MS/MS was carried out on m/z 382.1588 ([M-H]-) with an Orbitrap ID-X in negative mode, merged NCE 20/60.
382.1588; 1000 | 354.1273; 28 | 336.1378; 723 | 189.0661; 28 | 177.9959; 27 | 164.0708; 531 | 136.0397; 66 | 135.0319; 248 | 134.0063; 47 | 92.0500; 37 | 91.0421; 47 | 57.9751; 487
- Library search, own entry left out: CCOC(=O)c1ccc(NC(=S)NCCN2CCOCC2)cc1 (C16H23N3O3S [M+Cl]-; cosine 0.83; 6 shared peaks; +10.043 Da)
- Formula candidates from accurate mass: C13H29N5O4S2 (-0.1 ppm), C21H25N3O2S (-1.8 ppm), C13H23F6N3O3 (+4.5 ppm), C12H25F4N3O6 (-4.9 ppm); 42 CHNOPSFCl formulas within 5 ppm
- Which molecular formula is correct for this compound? C21H25N3O2S
- Key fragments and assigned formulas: 164.0708 C9H10NO2-; 136.0397 C7H6NO2-; 135.0319 C7H5NO2-; 91.0421 C6H5N-; 57.9751 CNS-
- Output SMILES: CCOC(=O)c1ccc(NC(=S)N2CCN(Cc3ccccc3)CC2)cc1
